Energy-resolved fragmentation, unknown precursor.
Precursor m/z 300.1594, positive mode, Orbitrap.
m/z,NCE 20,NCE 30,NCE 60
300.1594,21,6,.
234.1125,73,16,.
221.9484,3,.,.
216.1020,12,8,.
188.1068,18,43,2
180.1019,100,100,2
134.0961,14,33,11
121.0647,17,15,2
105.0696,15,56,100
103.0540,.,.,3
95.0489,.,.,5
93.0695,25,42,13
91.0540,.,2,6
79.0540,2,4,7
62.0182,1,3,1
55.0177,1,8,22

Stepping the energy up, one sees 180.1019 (C10H14NO2+) lose its lead to 105.0696 (C8H9+).
ADDUCT: [M+H]+
FRAGMENTS: 234.1125 C13H16NO3+, 216.1020 C13H14NO2+, 188.1068 C12H14NO+, 180.1019 C10H14NO2+, 134.0961 C9H12N+, 121.0647 C8H9O+, 105.0696 C8H9+, 93.0695 C7H9+
FORMULA: C18H21NO3
SMILES: O=C(O)CN(CCc1ccccc1)C(=O)C1CC2C=CC1C2
NAME: 2-(1-{bicyclo[2.2.1]hept-5-en-2-yl}-N-(2-phenylethyl)formamido)acetic acid
